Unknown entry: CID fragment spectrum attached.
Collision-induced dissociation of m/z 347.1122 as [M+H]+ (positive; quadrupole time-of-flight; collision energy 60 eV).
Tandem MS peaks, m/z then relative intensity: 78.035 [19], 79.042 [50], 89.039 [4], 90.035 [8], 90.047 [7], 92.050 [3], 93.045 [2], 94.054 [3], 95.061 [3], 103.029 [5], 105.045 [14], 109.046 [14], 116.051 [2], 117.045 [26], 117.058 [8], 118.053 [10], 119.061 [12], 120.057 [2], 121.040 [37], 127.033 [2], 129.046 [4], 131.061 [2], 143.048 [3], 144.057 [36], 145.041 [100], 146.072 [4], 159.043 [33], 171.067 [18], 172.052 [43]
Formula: C17H13F3N4O
Smiles: c1cc(CNC(=O)c2cnn(-c3cccnc3)c2)cc(C(F)(F)F)c1
